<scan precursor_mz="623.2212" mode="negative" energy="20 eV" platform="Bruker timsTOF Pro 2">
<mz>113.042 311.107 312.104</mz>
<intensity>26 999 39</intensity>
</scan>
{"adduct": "[2M-H]-", "formula": "C14H20N2O4S", "fragments": "311.107 C14H19N2O4S-", "groups": "carboxylic acid; amide; morpholine; thiazole", "smiles": "C(C(=O)O)C1CN(C(=O)c2scnc2C(C)(C)C)CCO1"}
